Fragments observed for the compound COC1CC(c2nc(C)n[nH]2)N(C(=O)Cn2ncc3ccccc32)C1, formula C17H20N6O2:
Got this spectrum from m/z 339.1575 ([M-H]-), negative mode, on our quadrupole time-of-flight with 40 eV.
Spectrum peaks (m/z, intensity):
mz,I,Ion
82.0418,5,C3H4N3-
117.0458,8,C7H5N2-
120.0557,8,C6H6N3-
122.0718,32,C6H8N3-
132.0563,10,C7H6N3-
147.0679,11,C7H7N4-
149.0832,49,C7H9N4-
181.1098,100,C8H13N4O-
CCS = 182.3
